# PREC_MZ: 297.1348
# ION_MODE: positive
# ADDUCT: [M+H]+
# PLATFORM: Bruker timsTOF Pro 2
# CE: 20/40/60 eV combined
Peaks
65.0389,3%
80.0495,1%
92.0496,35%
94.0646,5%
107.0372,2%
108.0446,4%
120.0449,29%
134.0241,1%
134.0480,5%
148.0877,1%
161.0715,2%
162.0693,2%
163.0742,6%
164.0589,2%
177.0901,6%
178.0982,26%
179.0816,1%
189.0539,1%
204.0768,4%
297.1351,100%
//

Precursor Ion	C16H17N4O2+
Fragments	178.0982 C9H12N3O+; 120.0449 C7H6NO+; 92.0496 C6H6N+
Formula	C16H16N4O2
Smiles	Cc1ncccc1C(=O)Nc1ccc2oc(N(C)C)nc2c1
